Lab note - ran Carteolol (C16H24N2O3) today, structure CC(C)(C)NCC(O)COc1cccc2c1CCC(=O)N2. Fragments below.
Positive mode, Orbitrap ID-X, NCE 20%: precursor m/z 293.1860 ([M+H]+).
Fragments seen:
293.1855	29
237.1228	100
202.0858	14
164.0702	3
74.0596	11
57.0696	4
